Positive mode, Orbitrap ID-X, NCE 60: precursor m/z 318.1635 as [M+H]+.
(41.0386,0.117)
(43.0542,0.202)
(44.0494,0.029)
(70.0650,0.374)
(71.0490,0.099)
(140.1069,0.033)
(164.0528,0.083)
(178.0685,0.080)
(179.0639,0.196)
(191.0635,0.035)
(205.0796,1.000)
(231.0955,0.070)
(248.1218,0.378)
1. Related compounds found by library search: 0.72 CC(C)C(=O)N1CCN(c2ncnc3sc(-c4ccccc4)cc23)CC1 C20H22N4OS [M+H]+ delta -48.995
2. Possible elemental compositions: C17H23N3OS (+0.1 ppm), C16H25ClFNO2 (+1.4 ppm), C11H26Cl2FN5 (+4.1 ppm), C19H24ClNO (+5.0 ppm); 14 CHNOPSFCl formulas within 5 ppm
3. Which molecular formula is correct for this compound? C17H23N3OS
4. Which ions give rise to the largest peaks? 248.1218 C13H18N3S+, 205.0796 C11H13N2S+, 70.0650 C4H8N+
5. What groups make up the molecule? amide; benzene ring; piperazine; thiazole
6. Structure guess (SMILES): CCCC(=O)N1CCN(c2nc3cc(C)cc(C)c3s2)CC1
